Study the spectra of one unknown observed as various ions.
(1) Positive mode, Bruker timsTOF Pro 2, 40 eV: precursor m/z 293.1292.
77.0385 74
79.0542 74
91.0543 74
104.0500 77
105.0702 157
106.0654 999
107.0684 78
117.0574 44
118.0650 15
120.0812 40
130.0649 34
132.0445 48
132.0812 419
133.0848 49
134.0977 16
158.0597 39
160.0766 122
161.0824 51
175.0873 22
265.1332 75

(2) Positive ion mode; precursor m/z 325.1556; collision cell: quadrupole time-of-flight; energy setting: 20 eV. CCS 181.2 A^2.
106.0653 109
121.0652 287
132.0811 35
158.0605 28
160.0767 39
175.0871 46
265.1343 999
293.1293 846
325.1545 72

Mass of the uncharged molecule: 324.1481 from 293.1292 as [M+H-CH3OH]+; 324.1483 from 325.1556 as [M+H]+.
formula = C19H20N2O3
fragments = from the [M+H]+ precursor, 293.1293 C18H17N2O2+, 265.1343 C17H17N2O+, 175.0871 C10H11N2O+, 121.0652 C8H9O+, 106.0653 C7H8N+
smiles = COC(C(=O)NC1CCN(c2ccccc2)C1=O)c1ccccc1
